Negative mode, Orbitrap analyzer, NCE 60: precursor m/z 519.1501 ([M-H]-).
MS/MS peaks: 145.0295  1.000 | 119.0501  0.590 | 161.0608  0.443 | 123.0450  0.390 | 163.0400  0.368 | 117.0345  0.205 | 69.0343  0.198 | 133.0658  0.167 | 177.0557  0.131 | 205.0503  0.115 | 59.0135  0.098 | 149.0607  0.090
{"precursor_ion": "C25H27O12-", "formula": "C25H28O12", "smiles": "C=C1C(O)CC2C(C(=O)O)=COC(OC3OC(COC(=O)C=Cc4ccc(O)cc4)C(O)C(O)C3O)C12"}
